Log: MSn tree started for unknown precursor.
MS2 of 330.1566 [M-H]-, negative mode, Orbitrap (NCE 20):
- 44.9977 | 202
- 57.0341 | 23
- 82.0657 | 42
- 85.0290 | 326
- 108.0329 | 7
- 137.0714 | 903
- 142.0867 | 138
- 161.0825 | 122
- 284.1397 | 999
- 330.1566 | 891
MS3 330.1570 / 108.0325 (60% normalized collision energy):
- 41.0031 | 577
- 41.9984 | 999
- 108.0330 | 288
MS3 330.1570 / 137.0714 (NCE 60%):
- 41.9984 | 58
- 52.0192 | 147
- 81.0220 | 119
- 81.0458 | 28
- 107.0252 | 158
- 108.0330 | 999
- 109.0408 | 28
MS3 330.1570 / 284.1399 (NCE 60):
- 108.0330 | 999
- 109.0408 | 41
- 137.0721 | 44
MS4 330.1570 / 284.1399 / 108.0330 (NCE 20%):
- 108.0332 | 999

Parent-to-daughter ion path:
C16H20N5O3-, minus C9H11N3O2 gives C7H9N2O-
C16H20N5O3-, minus H2N2O gives C16H18N3O2-, minus C11H14NO gives C5H4N2O-
Formula	C16H21N5O3
Smiles	Cc1nn(C)c2ncc(NC(=O)N3CCOC4(CCOC4)C3)cc12
